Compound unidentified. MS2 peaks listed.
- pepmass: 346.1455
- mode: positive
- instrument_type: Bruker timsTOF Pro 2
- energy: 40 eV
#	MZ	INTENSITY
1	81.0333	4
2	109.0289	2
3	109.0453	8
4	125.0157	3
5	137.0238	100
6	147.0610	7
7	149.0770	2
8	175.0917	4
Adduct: [M+H]+
Neutral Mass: 345.1376
Precursor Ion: C19H21FNO4+
Fragments: 175.0917 C12H12F+; 147.0610 C10H8F+; 137.0238 C7H5O3+; 109.0453 C7H6F+; 81.0333 C5H5O+
Diagnostic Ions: 109.0453 = fluorobenzyl
Formula: C19H20FNO4
Rdbe: 10
Groups: amide, phenol, benzene ring, aryl fluoride
Smiles: O=C(NCC1(c2ccc(F)cc2)CCOCC1)c1ccc(O)cc1O
Name: N-{[4-(4-fluorophenyl)oxan-4-yl]methyl}-2,4-dihydroxybenzamide
